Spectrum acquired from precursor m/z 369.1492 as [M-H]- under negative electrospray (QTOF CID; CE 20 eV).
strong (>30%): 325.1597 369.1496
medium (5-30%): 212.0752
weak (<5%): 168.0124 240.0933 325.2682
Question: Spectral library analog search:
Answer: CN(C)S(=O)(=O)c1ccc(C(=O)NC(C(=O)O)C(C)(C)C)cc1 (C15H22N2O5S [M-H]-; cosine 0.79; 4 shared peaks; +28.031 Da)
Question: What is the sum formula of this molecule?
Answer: C17H26N2O5S
Question: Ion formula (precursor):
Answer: C17H25N2O5S-
Question: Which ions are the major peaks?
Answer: 325.1597 C16H25N2O3S-; 212.0752 C10H14NO2S-
Question: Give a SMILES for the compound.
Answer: CCN(CC)S(=O)(=O)c1ccc(C(=O)NC(C(=O)O)C(C)(C)C)cc1
